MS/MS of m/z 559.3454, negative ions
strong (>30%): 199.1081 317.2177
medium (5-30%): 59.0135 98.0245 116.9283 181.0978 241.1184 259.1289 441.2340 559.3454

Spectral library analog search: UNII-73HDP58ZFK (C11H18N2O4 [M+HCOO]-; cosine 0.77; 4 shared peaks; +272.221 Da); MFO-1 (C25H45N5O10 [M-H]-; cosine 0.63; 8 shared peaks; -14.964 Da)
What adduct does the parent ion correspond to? [M-H]-
Which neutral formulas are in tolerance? C27H55Cl2FN2O4 (+0.7 ppm), C25H48N6O8 (-1.2 ppm), C30H41FN10 (+4.8 ppm); 94 CHNOPSFCl formulas within 5 ppm
Neutral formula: C25H48N6O8
Which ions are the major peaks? 241.1184 C11H17N2O4-, 199.1081 C9H15N2O3-, 181.0978 C9H13N2O2-
What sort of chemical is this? Carboxylic acid derivatives
NP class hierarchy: Fatty acids / Fatty amides
Top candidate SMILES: CC(=O)N(O)CCCCCNC(=O)CCC(=O)N(O)CCCCCNC(=O)CCC(=O)N(O)CCCCCN
Putative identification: deferoxamine
Source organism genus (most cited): Streptomyces
Instrument: Orbitrap ID-X
CE: NCE 20%
